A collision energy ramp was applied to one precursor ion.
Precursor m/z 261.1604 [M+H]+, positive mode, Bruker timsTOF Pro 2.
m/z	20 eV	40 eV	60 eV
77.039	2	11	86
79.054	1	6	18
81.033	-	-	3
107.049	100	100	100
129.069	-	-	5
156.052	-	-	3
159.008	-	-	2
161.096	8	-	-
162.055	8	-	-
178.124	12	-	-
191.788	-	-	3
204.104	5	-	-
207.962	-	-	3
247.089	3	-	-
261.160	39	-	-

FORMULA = C15H20N2O2
SMILES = O=C(NC1CC1)N(Cc1cccc(O)c1)CC1CC1
